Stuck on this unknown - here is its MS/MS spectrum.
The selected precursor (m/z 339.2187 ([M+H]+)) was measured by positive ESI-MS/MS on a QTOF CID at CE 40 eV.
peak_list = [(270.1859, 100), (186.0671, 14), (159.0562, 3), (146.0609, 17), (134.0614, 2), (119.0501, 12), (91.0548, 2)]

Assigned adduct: [M+H]+. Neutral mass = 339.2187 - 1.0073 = 338.2114 Da.
Candidates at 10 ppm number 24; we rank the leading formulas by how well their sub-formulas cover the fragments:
C17H27FN4O2 -1.1 ppm, 100%
C20H26N4O +2.3 ppm, 100%
C12H28ClFN8 +1.4 ppm, 99%
C10H27FN10S -3.2 ppm, 99%
Result: C20H26N4O (+2.3 ppm, RDBE 10). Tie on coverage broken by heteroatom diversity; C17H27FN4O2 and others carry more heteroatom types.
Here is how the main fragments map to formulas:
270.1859 C18H24NO+, loss of C2H3N3
186.0671 C10H8N3O+, loss of C10H19N
146.0609 C9H8NO+, loss of C11H19N3
119.0501 C8H7O+, loss of C12H20N4
Observed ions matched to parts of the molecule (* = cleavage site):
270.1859 *Cc1ccccc1C(=O)N1CCC2(CCCCC2)CC1
186.0671 *C(=O)c1ccccc1Cn1cncn1
119.0501 *Cc1ccccc1C(*)=O
ID: C1CCCC2(C1)CCN(C(=O)c1ccccc1Cn1cncn1)CC2  FORMULA: C20H26N4O
